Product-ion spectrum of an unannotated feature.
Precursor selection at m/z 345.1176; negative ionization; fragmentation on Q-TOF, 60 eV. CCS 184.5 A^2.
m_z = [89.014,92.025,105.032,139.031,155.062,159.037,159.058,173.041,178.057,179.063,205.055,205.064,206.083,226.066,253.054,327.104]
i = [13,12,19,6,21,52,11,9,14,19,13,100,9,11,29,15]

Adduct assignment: [M-H]-
Which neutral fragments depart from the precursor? H2O (water) to 327.104
Determine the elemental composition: C20H15FN4O
Structure, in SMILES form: Cc1ccc(C(=O)Nc2c(-c3ccc(F)cc3)nc3ncccn23)cc1
